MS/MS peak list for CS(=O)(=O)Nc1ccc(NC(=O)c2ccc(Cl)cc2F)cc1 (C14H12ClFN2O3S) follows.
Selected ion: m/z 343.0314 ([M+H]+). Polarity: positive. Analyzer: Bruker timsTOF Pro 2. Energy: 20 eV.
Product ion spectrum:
<pre>
Peak: 109.040, Intensity: 33
Peak: 156.986, Intensity: 81
Peak: 263.039, Intensity: 100 (C13H9ClFN2O+)
Peak: 343.032, Intensity: 92 (C14H13ClFN2O3S+)
</pre>
